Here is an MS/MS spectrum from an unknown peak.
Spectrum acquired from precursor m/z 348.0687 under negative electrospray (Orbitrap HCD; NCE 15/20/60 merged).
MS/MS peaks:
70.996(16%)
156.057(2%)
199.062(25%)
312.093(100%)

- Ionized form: [M+Cl]-
- Give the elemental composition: C15H15N5OS
- Putative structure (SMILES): Cc1nc(-c2cccc(NC(=O)c3sc(C)nc3C)c2)n[nH]1
